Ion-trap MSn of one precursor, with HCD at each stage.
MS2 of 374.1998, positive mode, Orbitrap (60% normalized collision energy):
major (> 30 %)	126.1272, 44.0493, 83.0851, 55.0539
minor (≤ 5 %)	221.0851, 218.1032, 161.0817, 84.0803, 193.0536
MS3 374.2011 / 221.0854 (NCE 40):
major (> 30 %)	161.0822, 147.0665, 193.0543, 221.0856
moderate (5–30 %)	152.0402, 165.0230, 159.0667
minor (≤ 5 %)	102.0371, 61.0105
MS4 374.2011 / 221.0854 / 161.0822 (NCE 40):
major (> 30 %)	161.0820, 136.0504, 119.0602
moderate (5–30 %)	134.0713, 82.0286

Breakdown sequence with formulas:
C19H28N5OS+, minus C9H15NO gives C10H13N4S+, minus C2H4S gives C8H9N4+
1. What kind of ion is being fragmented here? [M+H]+
2. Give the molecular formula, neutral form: C19H27N5OS
3. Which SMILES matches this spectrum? CN(Cc1nc(-c2ccc(N3CCSCC3)nc2)no1)C1CCCCC1
